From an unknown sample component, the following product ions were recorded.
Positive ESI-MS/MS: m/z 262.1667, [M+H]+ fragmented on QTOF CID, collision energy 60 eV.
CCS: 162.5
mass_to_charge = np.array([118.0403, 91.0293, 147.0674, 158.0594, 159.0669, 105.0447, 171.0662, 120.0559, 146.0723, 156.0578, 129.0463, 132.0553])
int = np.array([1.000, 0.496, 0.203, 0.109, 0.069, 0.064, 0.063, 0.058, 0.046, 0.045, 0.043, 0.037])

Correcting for [M+H]+, the parent compound comes out at 262.1667 - 1.0073 = 261.1594 Da.
Filtering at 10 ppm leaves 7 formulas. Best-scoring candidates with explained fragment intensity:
C13H19N5O +1.8 ppm, 97%
C11H24N3O2P -4.6 ppm, 13%
C8H19F4N5 +6.8 ppm, 10%
C12H23NO5 +6.9 ppm, 12%
Formula C13H19N5O matches the most product ion signal (+1.8 ppm, 7 rings plus double bonds).
The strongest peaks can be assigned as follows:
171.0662 C9H7N4+, loss of C4H13NO
159.0669 C8H7N4+, loss of C5H13NO
156.0578 C9H6N3+, loss of C4H14N2O
147.0674 C7H7N4+, loss of C6H13NO
146.0723 C8H8N3+, loss of C5H12N2O
120.0559 C6H6N3+, loss of C7H14N2O
118.0403 C6H4N3+, loss of C7H16N2O
105.0447 C6H5N2+, loss of C7H15N3O
91.0293 C5H3N2+, loss of C8H17N3O
What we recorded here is 2-amino-6-{4-[(2-hydroxyethyl)amino]piperidin-1-yl}pyridine-3-carbonitrile, with formula C13H19N5O and SMILES N#Cc1ccc(N2CCC(NCCO)CC2)nc1N.
